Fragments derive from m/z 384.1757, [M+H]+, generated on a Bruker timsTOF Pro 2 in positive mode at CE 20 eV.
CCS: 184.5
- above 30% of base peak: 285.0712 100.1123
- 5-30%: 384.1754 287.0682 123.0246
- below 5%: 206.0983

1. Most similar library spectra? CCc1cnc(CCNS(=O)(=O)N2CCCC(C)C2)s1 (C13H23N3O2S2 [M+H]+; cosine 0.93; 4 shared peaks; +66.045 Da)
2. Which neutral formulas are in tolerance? C16H20F3N7O (+0.7 ppm), C18H26FN3O3S (+1.4 ppm), C16H25F4N3OS (+7.8 ppm); 79 CHNOPSFCl formulas within 10 ppm
3. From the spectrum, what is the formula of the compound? C18H26FN3O3S
4. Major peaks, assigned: 285.0712 C12H14FN2O3S+, 123.0246 C7H4FO+, 100.1123 C6H14N+
5. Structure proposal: CC1CCCCN1S(=O)(=O)NC1CCN(C(=O)c2ccccc2F)CC1
